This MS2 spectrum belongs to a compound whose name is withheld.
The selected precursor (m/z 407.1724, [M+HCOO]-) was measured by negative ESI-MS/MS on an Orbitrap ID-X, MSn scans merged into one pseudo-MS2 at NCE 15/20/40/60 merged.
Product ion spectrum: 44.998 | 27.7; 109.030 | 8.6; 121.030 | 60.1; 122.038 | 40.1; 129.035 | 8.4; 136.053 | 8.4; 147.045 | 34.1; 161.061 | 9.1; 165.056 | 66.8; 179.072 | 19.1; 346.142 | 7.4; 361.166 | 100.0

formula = C20H26O6
smiles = COc1cc(CC(CO)C(CO)Cc2ccc(O)c(OC)c2)ccc1O
name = Secoisolariciresinol
reported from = Vitis vinifera, Taxus wallichiana, Solanum lycopersicum and 61 more
